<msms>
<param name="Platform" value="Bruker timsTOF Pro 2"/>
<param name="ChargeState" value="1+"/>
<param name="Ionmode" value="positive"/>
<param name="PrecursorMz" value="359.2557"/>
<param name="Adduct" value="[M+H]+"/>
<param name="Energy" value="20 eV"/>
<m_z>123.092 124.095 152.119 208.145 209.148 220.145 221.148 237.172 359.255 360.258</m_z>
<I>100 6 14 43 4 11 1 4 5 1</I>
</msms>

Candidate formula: C19H30N6O. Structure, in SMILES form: CCN1C(=O)CCC(CNC(C)c2cc(C)n(C)n2)C1c1cnn(C)c1.
